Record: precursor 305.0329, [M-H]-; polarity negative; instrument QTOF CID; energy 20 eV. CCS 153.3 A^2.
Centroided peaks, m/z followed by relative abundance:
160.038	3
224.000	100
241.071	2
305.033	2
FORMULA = C10H9F3N4O2S
NAME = 3,4,5-trifluoro-N-methyl-N-[(4H-1,2,4-triazol-3-yl)methyl]benzene-1-sulfonamide
SMILES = CN(Cc1nnc[nH]1)S(=O)(=O)c1cc(F)c(F)c(F)c1
